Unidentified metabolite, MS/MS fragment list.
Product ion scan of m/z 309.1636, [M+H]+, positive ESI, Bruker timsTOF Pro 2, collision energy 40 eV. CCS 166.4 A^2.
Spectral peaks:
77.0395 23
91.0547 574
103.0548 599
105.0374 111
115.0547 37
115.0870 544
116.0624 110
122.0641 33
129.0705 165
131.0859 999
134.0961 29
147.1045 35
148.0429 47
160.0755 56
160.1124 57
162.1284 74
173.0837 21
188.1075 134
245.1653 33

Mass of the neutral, [M+H]+ basis: 309.1636 - 1.0073 = 308.1563 Da
Note: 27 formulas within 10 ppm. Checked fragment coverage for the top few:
C24H20 -0.6 ppm, 68%
C14H18F2N6 +0.7 ppm, 77%
C16H24N2O2S +1.5 ppm, 100%
C9H21FN8OS +6.5 ppm, 81%
C16H21FN2O3 +8.8 ppm, 96%
Under C16H24N2O2S, m/z 105.0374 reads as C4H9OS+; under C16H21FN2O3 it has no valid formula.
The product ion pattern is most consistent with C16H24N2O2S (mass error +1.5 ppm, RDBE 6).
What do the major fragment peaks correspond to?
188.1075 C12H14NO+, loss of C4H11NOS
162.1284 C11H16N+, loss of C5H9NO2S
131.0859 C10H11+, loss of C6H14N2O2S
129.0705 C10H9+, loss of C6H16N2O2S
116.0624 C9H8+, loss of C7H17N2O2S
115.0870 C5H11N2O+, loss of C11H14OS
105.0374 C4H9OS+, loss of C12H16N2O
103.0548 C8H7+, loss of C8H18N2O2S
91.0547 C7H7+, loss of C9H18N2O2S
The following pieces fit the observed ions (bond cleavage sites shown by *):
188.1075 *C(=O)N(C)CC1(c2ccccc2)CC1
162.1284 *N(C)CC1(c2ccccc2)CC1
131.0859 *CC1(c2ccccc2)CC1
129.0705 *CC1(c2ccccc2)CC1
Compound: CC(CS(C)=O)NC(=O)N(C)CC1(c2ccccc2)CC1; Formula: C16H24N2O2S
